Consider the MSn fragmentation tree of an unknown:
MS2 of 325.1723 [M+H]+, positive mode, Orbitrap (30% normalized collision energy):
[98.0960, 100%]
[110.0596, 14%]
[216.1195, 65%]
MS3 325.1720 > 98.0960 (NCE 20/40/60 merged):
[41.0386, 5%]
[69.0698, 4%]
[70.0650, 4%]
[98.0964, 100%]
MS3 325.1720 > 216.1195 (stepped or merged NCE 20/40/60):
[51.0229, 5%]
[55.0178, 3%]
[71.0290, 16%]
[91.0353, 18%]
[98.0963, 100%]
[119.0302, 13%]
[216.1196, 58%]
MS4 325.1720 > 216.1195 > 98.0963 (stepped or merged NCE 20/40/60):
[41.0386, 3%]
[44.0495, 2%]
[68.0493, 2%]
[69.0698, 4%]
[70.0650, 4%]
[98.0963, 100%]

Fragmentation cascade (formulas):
C17H23F2N2O2+ -(C11H11F2NO2)-> C6H12N+
C17H23F2N2O2+ -(C6H7NO)-> C11H16F2NO+ -(C5H4F2O)-> C6H12N+
{"formula": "C17H22F2N2O2", "smiles": "C1CC(COc2ccncc2C)CCN1C(=O)C1CC(F)(F)C1"}
